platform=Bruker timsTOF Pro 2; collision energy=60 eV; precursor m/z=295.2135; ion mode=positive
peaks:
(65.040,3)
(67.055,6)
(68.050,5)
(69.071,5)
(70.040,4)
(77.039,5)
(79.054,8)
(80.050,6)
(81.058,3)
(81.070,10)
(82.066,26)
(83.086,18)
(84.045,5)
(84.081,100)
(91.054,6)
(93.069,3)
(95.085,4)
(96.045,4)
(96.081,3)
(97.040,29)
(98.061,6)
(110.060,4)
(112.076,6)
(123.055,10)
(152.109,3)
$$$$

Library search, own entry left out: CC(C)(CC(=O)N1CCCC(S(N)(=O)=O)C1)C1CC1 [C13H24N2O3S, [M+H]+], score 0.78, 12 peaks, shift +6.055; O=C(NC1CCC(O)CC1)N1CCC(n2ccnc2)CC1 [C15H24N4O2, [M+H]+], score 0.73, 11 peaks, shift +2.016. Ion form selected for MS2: [M+H]+. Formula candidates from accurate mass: C15H26N4O2 (+2.2 ppm), C14H31ClN2O2 (-4.0 ppm), C10H27ClN8 (+5.1 ppm), C14H30O6 (+6.7 ppm), C8H23FN10O (+7.4 ppm); 9 CHNOPSFCl formulas within 10 ppm. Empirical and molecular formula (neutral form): C15H26N4O2. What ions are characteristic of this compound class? 84.081 = tetrahydropyridinium (piperidine type). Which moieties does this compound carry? amide, alcohol, piperidine. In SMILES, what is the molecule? CC(C)(C)CC(O)CC(=O)N1CCC(n2ccnn2)CC1.
